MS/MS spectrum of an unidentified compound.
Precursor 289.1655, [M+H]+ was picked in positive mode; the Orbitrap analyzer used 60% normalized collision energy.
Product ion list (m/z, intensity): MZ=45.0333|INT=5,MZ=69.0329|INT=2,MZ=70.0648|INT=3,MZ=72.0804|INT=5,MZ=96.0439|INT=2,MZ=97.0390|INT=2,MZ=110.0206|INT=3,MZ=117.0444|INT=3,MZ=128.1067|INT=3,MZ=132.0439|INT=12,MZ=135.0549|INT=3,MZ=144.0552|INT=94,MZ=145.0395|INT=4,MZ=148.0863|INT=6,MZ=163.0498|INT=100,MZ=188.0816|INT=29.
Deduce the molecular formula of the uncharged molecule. C15H20N4O2
Report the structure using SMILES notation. CC1COCCN1CCNC(=O)c1cn2ccccc2n1
